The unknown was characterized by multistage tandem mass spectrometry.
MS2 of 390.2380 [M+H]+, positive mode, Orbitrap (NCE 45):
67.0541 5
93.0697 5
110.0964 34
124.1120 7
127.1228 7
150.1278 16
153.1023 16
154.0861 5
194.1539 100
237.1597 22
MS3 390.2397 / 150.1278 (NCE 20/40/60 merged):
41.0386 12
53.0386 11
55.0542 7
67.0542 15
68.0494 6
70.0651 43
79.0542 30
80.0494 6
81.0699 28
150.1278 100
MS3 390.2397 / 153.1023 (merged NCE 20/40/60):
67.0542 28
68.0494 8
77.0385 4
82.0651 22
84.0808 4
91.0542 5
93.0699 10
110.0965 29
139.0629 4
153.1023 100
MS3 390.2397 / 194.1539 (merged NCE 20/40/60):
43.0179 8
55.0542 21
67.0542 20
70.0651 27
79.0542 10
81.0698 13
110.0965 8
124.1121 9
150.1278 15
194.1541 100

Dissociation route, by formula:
C21H32N3O4+, minus C11H16N2O4 gives C10H16N+
C21H32N3O4+, minus C13H19NO3 gives C8H13N2O+
C21H32N3O4+, minus C9H12N2O3 gives C12H20NO+
FORMULA	C21H31N3O4
SMILES	c1ccc(OC)c(OC)c1NC(=O)NC1CC2CCC(C1)N2C1CCOCC1
